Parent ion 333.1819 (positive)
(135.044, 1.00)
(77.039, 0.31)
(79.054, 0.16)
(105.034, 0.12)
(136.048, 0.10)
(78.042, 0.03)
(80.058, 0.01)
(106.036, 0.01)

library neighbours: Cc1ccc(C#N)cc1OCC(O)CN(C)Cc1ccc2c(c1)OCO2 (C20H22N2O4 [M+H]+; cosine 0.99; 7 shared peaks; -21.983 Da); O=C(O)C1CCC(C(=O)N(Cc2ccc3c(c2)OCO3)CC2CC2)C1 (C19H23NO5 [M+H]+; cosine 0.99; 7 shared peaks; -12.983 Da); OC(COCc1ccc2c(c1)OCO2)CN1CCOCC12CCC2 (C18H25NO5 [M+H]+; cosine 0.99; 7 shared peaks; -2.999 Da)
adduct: [M+H]+
formula: C18H24N2O4
diagnostic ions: 77.039 = phenyl
smiles: COC1CC(C(=O)N2CCCC2)N(Cc2cccc3c2OCO3)C1
instrument: Bruker timsTOF Pro 2
collision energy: 60 eV
ccs: 173.8
